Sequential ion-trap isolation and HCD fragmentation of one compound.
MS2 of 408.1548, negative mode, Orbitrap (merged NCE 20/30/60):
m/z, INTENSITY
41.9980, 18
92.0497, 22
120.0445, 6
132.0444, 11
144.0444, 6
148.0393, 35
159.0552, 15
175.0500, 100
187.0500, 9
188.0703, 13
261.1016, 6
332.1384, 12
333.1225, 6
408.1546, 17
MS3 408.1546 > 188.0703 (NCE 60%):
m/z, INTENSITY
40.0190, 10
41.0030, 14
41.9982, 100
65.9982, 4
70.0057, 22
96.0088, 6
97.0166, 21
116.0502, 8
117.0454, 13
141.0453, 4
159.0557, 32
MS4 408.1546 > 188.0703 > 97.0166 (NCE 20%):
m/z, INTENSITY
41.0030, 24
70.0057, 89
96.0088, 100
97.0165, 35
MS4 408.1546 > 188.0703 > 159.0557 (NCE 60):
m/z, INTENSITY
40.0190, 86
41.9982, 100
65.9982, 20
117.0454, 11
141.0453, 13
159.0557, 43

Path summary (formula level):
C22H22N3O5- -(C11H12N2O3)-> C11H10NO2- -(C7H7)-> C4H3NO2-
Adduct	[M-H]-
Formula	C22H23N3O5
Class	Amino acids, peptides, and analogues
Smiles	COC(=O)C(Cc1ccccc1)NC(=O)CCC1NC(=O)c2ccccc2NC1=O
